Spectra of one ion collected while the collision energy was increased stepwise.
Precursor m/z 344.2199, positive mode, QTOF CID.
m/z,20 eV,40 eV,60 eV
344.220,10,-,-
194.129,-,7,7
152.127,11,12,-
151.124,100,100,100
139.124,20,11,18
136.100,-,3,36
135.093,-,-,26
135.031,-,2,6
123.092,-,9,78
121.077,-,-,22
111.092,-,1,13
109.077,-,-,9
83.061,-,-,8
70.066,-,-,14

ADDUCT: [M+H]+
FRAGMENTS: 151.124 C9H15N2+; 139.124 C8H15N2+; 136.100 C8H12N2+; 135.093 C8H11N2+; 123.092 C7H11N2+; 121.077 C7H9N2+; 111.092 C6H11N2+
FORMULA: C17H25N7O
SMILES: CCc1nn(C)c(CC)c1CNC(=O)Nc1nn(C(C)C)cc1C#N
